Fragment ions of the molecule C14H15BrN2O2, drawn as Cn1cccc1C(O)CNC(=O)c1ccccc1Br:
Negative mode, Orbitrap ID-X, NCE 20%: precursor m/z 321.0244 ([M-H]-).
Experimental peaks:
1) m/z=321.023 | rel_int=33.2 | ann=C14H14BrN2O2-
2) m/z=165.066 | rel_int=70.7 | ann=C8H9N2O2-
3) m/z=78.918 | rel_int=100.0 | ann=Br-
4) m/z=41.998 | rel_int=29.8 | ann=CNO-
